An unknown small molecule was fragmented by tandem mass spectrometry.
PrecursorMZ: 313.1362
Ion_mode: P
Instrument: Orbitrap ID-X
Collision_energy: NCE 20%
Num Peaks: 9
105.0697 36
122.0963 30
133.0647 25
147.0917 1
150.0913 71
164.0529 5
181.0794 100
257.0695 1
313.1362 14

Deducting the [M+H]+ adduct from the precursor gives 313.1362 - 1.0073 = 312.1289 Da.
Elemental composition C18H20N2OS (-2.3 ppm, RDBE 10), picked from 21 formulas within 5 ppm.
Candidate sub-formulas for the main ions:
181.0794 C9H13N2S+, loss of C9H8O
164.0529 C9H10NS+, loss of C9H11NO
133.0647 C9H9O+, loss of C9H12N2S
122.0963 C8H12N+, loss of C10H9NOS
105.0697 C8H9+, loss of C10H12N2OS
Assigned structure C(S)(=NC(=O)CCc1ccccc1)Nc1cccc(C)c1C; molecular formula C18H20N2OS.
